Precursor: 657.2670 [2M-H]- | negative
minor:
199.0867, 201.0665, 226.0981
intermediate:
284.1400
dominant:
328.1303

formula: C17H19N3O4
fragments: 328.1303 C17H18N3O4-, 284.1400 C16H18N3O2-, 226.0981 C13H12N3O-
groups: carboxylic acid, amide, benzene ring, morpholine, pyrazole
name: 2-{4-[4-(4-methyl-1H-pyrazol-1-yl)benzoyl]morpholin-3-yl}acetic acid
smiles: Cc1cnn(-c2ccc(C(=O)N3CCOCC3CC(=O)O)cc2)c1
instrument: Bruker timsTOF Pro 2
collision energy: stepped 20/40/60 eV
ccs: 257.5
